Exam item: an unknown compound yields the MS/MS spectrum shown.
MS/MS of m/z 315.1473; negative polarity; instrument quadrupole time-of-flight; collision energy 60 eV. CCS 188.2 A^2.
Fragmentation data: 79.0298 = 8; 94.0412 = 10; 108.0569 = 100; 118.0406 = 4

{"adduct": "[M-H]-", "formula": "C16H20N4O3", "rdbe": "9", "groups": "carboxylic acid; tertiary amine; piperazine; furan", "smiles": "Cc1cc(C(C)N2CCN(c3cnccn3)CC2)oc1C(=O)O"}
